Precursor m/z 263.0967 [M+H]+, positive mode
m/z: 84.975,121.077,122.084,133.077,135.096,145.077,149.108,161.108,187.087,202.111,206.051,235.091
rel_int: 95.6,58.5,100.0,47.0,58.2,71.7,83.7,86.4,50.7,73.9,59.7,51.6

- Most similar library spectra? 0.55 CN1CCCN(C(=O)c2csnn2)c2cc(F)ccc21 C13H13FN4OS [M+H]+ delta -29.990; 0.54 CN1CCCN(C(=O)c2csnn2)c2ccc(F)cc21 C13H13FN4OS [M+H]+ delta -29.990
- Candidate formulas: C8H17ClF2N2O3 (-0.6 ppm), C6H13F3N4O4 (+2.0 ppm), C12H14N4OS (+2.3 ppm), C13H15N2O2P (+8.8 ppm); 23 CHNOPSFCl formulas within 10 ppm
- Assigned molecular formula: C12H14N4OS
- Formula, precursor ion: C12H15N4OS+
- Determine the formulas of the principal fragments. 161.108 C10H13N2+; 149.108 C9H13N2+; 145.077 C9H9N2+; 133.077 C8H9N2+; 122.084 C7H10N2+; 121.077 C7H9N2+
- Which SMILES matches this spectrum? CCNc1cc(C)ccc1NC(=O)c1csnn1
- Record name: N-[2-(ethylamino)-4-methylphenyl]-1,2,3-thiadiazole-4-carboxamide
- Instrument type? Bruker timsTOF Pro 2
- Energy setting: 20/40/60 eV combined
- CCS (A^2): 158.6
